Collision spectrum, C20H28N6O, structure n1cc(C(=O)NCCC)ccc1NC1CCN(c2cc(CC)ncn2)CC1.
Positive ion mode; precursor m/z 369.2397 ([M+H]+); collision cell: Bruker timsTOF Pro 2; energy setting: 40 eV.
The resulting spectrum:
136.0875 / 1000
162.1031 / 155
180.1135 / 31
188.1186 / 29
190.1344 / 533
218.1290 / 21
246.1614 / 21
310.1672 / 179
369.2407 / 27
